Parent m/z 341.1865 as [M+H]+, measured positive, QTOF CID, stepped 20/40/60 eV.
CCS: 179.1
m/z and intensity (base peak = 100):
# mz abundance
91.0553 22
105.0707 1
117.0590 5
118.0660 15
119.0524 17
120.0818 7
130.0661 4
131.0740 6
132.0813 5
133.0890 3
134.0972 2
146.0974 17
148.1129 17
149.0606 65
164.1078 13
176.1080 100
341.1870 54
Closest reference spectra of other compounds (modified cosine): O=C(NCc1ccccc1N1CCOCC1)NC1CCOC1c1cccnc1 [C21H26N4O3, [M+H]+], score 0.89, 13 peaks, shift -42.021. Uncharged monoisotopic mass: 340.1787. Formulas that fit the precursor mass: C13H30ClN4O2P (-0.8 ppm), C14H30Cl2N4O (-1.3 ppm), C20H24N2O3 (+1.6 ppm), C12H29ClN6OS (-5.8 ppm), C8H21F5N8O (+9.9 ppm); 42 CHNOPSFCl formulas within 10 ppm. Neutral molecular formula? C20H24N2O3. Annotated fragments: 176.1080 C11H14NO+; 164.1078 C10H14NO+; 149.0606 C9H9O2+; 148.1129 C10H14N+; 146.0974 C10H12N+; 120.0818 C8H10N+; 118.0660 C8H8N+; 91.0553 C7H7+. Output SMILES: COCc1ccccc1C(=O)NCc1ccccc1N1CCOCC1.
